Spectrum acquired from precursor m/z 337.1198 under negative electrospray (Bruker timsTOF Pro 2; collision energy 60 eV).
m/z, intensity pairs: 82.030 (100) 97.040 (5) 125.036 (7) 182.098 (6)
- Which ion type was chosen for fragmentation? [M-H]-
- MONOISOTOPIC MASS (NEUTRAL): 338.1267
- PRECURSOR_FORMULA: C19H17N2O4-
- Can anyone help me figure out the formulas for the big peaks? 182.098 C13H12N-; 125.036 C5H5N2O2-; 82.030 C4H4NO-
- Peak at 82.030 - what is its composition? C4H4NO-
- Neutral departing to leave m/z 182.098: C6H5NO4
- From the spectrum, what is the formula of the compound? C19H18N2O4
- Hydrogen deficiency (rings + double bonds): 12
- Substructure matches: carboxylic acid, amide, benzene ring
- Top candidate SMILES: Cc1ocnc1C(=O)NCC(Cc1ccc2ccccc2c1)C(=O)O
- Title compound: 3-[(5-methyl-1,3-oxazol-4-yl)formamido]-2-[(naphthalen-2-yl)methyl]propanoic acid
